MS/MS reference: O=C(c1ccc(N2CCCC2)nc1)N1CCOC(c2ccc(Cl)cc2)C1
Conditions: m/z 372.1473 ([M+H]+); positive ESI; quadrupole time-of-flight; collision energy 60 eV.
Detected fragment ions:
78.0341:30
106.0295:39
133.0400:16
135.0560:100
146.0847:15
147.0921:56
148.0999:34
149.1075:20
175.0872:35
177.1031:77
330.1018:24
370.1329:34
CCS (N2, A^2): 191.6
